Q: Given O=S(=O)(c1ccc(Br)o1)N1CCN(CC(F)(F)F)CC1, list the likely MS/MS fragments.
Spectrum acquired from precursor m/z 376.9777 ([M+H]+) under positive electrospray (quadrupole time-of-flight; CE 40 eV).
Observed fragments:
208.891 2
167.080 50
165.064 44
148.081 17
140.069 8
138.053 17
132.929 3
126.053 100
124.037 20
110.022 3
106.046 4
99.092 16
98.084 6
70.066 4
Ion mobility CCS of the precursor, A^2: 168.5
